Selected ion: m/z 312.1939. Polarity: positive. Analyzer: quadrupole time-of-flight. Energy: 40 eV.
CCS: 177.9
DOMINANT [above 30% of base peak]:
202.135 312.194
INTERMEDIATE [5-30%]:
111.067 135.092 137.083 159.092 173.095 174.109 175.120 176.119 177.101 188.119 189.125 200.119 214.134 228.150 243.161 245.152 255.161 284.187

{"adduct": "[M+H]+", "formula": "C16H21N7", "smiles": "c1nc(N2CCN(c3nc(C4CC4)nc4c3CCC4)CC2)n[nH]1"}
